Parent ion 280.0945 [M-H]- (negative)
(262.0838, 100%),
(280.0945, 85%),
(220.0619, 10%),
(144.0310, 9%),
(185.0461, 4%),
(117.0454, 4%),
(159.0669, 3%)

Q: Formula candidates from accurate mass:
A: C18H13F2N (+0.6 ppm), C8H11F4N7 (+2.0 ppm), C13H11N7O (-2.6 ppm); 14 CHNOPSFCl formulas within 5 ppm
Q: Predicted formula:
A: C13H11N7O
Q: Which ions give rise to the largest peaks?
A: 262.0838 C13H8N7-, 185.0461 C9H5N4O-, 159.0669 C8H7N4-
Q: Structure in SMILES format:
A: Nc1nccnc1C(=O)Nc1ccccc1-c1ncn[nH]1
Q: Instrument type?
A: Orbitrap ID-X
Q: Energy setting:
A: NCE 20%
